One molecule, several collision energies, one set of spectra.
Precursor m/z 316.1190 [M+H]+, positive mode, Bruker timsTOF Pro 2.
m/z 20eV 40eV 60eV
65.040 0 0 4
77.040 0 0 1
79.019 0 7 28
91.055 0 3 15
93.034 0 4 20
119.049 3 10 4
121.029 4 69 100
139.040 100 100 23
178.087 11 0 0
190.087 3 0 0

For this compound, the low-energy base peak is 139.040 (C7H7O3+) and the high-energy base peak is 121.029 (C7H5O2+).
{"fragments": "178.087 C10H12NO2+; 139.040 C7H7O3+; 121.029 C7H5O2+; 119.049 C8H7O+; 93.034 C6H5O+; 91.055 C7H7+; 79.019 C5H3O+", "formula": "C17H17NO5", "smiles": "Cc1oc(CN(C)C(=O)C2COc3ccccc32)cc1C(=O)O"}
